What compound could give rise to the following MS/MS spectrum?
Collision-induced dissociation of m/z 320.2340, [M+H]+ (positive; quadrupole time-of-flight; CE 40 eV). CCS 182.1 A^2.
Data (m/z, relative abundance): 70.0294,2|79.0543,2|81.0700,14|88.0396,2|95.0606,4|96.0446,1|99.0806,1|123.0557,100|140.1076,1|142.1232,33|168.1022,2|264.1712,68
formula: C18H29N3O2
smiles: Cc1nn(C(C)(C)C)c(C)c1C(=O)N1CCOC2CCCCC21
